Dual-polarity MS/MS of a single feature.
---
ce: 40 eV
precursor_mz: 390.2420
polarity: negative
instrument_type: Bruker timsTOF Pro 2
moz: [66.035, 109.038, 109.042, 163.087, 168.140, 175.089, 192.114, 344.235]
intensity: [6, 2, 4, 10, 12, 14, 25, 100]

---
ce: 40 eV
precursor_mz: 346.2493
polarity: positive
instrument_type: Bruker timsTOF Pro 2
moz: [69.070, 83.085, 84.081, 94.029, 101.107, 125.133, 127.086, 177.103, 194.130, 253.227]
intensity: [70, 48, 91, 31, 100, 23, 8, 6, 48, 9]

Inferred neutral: 345.2438 from 390.2420 as [M+HCOO]-, 345.2420 from 346.2493 as [M+H]+
1. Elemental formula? C20H31N3O2
2. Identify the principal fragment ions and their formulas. from the [M+H]+ precursor, 194.130 C10H16N3O+, 101.107 C5H13N2+, 84.081 C5H10N+, 83.085 C6H11+, 69.070 C5H9+
3. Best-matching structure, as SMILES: CC(C)C1CCC(C(=O)N2CCC(NC(=O)c3ccc[nH]3)CC2)CC1
